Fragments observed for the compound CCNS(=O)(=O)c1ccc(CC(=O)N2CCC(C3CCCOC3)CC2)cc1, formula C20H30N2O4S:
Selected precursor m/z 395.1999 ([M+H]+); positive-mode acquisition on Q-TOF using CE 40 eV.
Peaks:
134.0968 | 19; 152.1438 | 8
168.1386 | 10; 170.1544 | 100
286.1809 | 8; 350.1428 | 3
CCS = 208.7
